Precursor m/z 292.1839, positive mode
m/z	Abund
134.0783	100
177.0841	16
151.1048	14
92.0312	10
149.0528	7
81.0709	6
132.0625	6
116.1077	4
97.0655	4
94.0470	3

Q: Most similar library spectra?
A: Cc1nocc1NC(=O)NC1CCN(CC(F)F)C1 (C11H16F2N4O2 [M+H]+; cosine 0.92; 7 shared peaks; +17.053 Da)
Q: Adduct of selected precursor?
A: [M+H]+
Q: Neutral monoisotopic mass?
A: 291.1758
Q: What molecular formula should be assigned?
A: C13H23F2N3O2
Q: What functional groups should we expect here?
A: tertiary amine; urea; pyrrolidine
Q: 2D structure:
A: O=C(NCC1CCCOC1)NC1CCN(CC(F)F)C1
Q: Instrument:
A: Bruker timsTOF Pro 2
Q: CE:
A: 40 eV
Q: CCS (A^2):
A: 165.9
